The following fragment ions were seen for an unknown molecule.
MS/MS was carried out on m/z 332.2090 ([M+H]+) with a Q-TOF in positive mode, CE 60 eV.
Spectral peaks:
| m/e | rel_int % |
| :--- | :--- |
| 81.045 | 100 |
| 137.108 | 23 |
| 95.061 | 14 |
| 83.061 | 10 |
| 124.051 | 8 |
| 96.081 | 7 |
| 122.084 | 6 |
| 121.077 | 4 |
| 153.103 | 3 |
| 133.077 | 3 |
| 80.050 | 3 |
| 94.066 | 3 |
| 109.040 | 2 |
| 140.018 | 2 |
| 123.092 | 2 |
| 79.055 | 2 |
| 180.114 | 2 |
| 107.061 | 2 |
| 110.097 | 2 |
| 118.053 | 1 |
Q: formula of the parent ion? C17H26N5O2+. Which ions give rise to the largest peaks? 137.108 C8H13N2+, 95.061 C5H7N2+, 81.045 C4H5N2+. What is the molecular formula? C17H25N5O2. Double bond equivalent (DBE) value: 8. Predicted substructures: amide; imidazole; pyrazole. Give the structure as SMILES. C1(c2ccnn2C)OCCC1C(=O)NCc1nccn1CC(C)C. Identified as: (2R,3R)-2-(1-methyl-1H-pyrazol-5-yl)-N-{[1-(2-methylpropyl)-1H-imidazol-2-yl]methyl}oxolane-3-carboxamide.
